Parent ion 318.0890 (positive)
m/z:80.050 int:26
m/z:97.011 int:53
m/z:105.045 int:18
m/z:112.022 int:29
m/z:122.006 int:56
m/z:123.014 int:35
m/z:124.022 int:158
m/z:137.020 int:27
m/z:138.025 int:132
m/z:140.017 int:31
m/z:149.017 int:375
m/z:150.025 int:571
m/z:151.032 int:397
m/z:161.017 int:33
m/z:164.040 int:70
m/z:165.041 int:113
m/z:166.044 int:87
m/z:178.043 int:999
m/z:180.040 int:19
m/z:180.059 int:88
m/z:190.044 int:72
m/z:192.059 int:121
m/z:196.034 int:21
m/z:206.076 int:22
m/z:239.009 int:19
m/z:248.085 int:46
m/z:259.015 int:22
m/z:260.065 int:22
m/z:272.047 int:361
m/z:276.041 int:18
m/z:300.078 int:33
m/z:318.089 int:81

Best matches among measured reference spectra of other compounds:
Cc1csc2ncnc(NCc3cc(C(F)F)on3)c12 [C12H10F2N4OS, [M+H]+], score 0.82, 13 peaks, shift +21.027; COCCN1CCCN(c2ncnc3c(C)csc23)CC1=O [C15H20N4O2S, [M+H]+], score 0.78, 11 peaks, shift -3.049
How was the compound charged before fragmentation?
[M+H]+
Determine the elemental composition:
C13H14F3N3OS
Peak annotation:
272.047 C11H9F3N3S+; 178.043 C8H8N3S+; 151.032 C7H7N2S+; 150.025 C7H6N2S+; 149.017 C7H5N2S+
Identify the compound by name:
1-{5-methylthieno[2,3-d]pyrimidin-4-yl}-3-(trifluoromethyl)piperidin-3-ol
Predicted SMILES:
Cc1csc2ncnc(N3CCCC(O)(C(F)(F)F)C3)c12
Instrument:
Bruker timsTOF Pro 2
Which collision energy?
60 eV
Collision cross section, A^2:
161.5
